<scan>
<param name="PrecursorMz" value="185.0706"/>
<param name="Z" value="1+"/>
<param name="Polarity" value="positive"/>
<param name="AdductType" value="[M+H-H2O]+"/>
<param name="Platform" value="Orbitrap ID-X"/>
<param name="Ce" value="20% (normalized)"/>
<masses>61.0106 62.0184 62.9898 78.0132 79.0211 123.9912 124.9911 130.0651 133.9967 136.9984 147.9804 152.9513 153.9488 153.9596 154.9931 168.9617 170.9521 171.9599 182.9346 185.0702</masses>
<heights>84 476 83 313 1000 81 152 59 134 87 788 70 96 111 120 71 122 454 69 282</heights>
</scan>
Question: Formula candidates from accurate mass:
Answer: C8H14ClF3 (+1.4 ppm), C11H10N2O2 (-1.7 ppm), C6H11ClN6 (+2.6 ppm), C6H10F4N2O (+4.8 ppm)
Question: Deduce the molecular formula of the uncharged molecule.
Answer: C11H10N2O2
Question: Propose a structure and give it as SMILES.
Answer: Cc1cn(-c2ccccc2)nc1C(=O)O
